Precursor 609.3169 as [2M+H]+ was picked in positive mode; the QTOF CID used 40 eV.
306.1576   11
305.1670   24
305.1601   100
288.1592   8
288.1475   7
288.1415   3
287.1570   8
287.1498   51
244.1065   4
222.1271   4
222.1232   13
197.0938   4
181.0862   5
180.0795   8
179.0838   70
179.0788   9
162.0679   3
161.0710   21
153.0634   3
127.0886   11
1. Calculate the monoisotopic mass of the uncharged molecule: 304.1535
2. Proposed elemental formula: C15H20N4O3
3. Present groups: amide, pyrazole
4. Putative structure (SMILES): Cc1cc(CN(C)C(=O)c2n[nH]c3c2CC(C)OC3C)no1
